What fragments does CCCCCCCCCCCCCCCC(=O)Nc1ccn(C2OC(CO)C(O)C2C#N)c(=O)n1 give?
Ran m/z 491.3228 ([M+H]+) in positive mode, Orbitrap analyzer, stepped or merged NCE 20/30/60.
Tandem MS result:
95.024: 3,
112.050: 100,
350.280: 23
